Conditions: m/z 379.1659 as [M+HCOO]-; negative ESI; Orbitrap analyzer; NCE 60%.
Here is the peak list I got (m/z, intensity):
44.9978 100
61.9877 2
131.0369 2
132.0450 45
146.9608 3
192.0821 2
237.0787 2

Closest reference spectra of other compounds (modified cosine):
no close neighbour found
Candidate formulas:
C13H26N4O4S (+0.7 ppm), C21H22N2O2 (-1.3 ppm), C13H24ClFN6O (-2.1 ppm), C8H21F3N8O3 (-3.5 ppm), C14H27FN4S2 (+4.7 ppm); 19 CHNOPSFCl formulas within 5 ppm
Anyone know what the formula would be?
C21H22N2O2
What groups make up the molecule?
amide, nitrile, benzene ring
Any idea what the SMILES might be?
N#CCc1ccc(OCc2cccc(NC(=O)C3CCCC3)c2)cc1
